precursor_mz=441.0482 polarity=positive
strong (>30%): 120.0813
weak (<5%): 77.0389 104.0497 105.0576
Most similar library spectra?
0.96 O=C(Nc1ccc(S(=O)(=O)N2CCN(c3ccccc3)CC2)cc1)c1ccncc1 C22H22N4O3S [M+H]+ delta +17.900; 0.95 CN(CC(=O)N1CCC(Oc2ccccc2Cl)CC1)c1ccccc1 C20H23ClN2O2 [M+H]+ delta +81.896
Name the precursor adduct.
[M+H]+
What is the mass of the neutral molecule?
440.0405
Formula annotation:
C18H21BrN2O4S
Peak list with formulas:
120.0813 C8H10N+
What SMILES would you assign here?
COc1cc(S(=O)(=O)N2CCN(c3ccccc3)CC2)c(OC)cc1Br
Which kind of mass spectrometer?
Bruker timsTOF Pro 2
Energy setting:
60 eV
CCS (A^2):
194.3
